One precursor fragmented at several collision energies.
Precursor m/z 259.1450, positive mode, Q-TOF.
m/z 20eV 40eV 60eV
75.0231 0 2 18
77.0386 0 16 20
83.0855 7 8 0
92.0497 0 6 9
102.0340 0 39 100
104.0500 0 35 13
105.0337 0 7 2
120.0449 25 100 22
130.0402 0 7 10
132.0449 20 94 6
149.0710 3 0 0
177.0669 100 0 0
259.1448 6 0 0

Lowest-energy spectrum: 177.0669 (C9H9N2O2+) on top. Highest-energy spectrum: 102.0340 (C7H4N+) on top.
1. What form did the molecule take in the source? [M+H]+
2. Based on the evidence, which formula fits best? C15H18N2O2
3. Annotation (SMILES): N#Cc1ccccc1OCC(=O)NC1CCCCC1
4. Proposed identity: 2-(2-cyanophenoxy)-N-cyclohexylacetamide
